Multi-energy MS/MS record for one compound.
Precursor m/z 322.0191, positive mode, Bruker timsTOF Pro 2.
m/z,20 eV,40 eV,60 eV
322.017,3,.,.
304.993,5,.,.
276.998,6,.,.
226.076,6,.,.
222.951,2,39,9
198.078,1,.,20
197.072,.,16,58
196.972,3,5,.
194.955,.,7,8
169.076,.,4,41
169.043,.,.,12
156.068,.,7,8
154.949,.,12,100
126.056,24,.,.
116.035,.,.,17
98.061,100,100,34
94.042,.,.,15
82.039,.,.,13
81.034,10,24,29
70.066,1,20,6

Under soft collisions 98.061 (C5H8NO+) leads; under hard collisions 154.949 (C6H4Br+) leads.
Adduct: [M+H]+
Fragments: 222.951 C8H4BrN2O+; 197.072 C12H9N2O+; 169.076 C11H9N2+; 154.949 C6H4Br+; 98.061 C5H8NO+; 94.042 C4H4N3+; 81.034 C5H5O+; 70.066 C4H8N+
Formula: C13H12BrN3O2
Smiles: NC(=O)C1CCC1c1nc(-c2ccc(Br)cc2)no1
